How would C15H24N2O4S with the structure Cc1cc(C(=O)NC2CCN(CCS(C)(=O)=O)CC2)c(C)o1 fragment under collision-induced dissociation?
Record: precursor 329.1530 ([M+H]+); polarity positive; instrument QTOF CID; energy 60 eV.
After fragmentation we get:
- HIGH (> 30 %): 123.045 [C7H7O2+]
- MID (5–30 %): 81.034 [C5H5O+]	96.081 [C6H10N+]
- LOW (≤ 5 %): 82.065 [C5H8N+]	83.073 [C5H9N+]	95.049 [C6H7O+]	156.081 [C11H10N+]	157.089 [C11H11N+]
CCS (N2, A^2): 176.6
